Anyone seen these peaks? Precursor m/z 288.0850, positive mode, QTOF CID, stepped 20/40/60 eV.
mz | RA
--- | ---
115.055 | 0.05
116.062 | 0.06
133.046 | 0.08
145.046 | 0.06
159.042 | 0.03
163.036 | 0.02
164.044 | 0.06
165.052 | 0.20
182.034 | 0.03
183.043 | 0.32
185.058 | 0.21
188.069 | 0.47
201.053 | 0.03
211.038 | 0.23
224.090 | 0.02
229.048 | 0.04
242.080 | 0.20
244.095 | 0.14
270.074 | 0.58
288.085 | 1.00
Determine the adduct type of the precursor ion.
[M+H]+
Suggest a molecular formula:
C13H12F3NO3
Identify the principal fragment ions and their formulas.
270.074 C13H11F3NO2+, 244.095 C12H13F3NO+, 242.080 C12H11F3NO+, 211.038 C11H6F3O+, 188.069 C11H10NO2+, 185.058 C10H8F3+, 183.043 C10H6F3+, 164.044 C10H6F2+
Detected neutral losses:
H2O (water) to 270.074; CO2 (carbon dioxide) to 244.095; CH2O2 (formic acid (or H2O + CO)) to 242.080
Q: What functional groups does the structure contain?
carboxylic acid; lactam; benzene ring; trifluoromethyl
Translate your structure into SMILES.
CN1C(=O)CC(C(=O)O)C1c1ccc(C(F)(F)F)cc1
